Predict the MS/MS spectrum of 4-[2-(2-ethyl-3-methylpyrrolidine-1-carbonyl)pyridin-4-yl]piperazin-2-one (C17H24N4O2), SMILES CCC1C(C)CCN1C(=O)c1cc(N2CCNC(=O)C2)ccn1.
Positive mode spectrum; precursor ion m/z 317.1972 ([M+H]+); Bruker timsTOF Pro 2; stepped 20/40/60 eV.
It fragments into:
{"x": [148.0879, 176.0828, 194.0937, 221.1045, 233.1046, 317.1995],
 "rel_int": [6, 52, 4, 5, 12, 100]}
CCS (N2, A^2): 181.6
